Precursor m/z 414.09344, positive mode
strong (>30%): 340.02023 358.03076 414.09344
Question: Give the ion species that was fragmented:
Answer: [M+H]+
Question: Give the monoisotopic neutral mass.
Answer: 413.0868
Question: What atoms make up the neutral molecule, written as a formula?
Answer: C20H19N3O3S2
Question: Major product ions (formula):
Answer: 358.03076 C16H12N3O3S2+; 340.02023 C16H10N3O2S2+
Question: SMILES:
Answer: c1cc2scnc2cc1Nc1ccnc2cc(O)c(S(=O)(=O)C(C)(C)C)cc12
Question: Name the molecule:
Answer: 4-(benzo[d]thiazol-5-ylamino)-6-(tert-butylsulfonyl)quinolin-7-ol
Question: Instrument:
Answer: Orbitrap ID-X
Question: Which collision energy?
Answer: 20% (normalized)
